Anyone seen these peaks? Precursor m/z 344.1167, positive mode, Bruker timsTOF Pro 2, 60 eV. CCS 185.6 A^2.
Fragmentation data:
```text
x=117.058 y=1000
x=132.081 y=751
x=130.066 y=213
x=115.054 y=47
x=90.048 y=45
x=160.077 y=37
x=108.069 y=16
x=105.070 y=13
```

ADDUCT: [M+H]+
NEUTRAL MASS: 343.1088
FRAGMENTS: 132.081 C9H10N+; 130.066 C9H8N+; 117.058 C8H7N+
FORMULA: C18H18ClN3O2
SMILES: CC(=O)Nc1ccc(NC(=O)C2CCCc3cccnc32)c(Cl)c1
